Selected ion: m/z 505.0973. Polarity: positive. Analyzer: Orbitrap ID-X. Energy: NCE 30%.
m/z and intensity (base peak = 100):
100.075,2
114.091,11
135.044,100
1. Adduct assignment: [M+H]+
2. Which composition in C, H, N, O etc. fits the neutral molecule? C23H25IN2O3
3. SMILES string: COc1ccc(C(=O)c2c(C)n(CCN3CCOCC3)c3cc(I)ccc23)cc1
